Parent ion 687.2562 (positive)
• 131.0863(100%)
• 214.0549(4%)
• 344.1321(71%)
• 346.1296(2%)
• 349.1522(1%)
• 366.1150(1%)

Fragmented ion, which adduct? [2M+H]+. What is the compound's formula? C19H21NO3S. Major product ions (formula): 344.1321 C19H22NO3S+; 214.0549 C9H12NO3S+; 131.0863 C10H11+. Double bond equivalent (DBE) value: 10. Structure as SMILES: Cc1cccc(S(=O)(=O)CC(=O)NC(c2ccccc2)C2CC2)c1. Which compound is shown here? N-[cyclopropyl(phenyl)methyl]-2-(3-methylbenzenesulfonyl)acetamide. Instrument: Bruker timsTOF Pro 2. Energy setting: 20 eV. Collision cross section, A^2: 254.9.
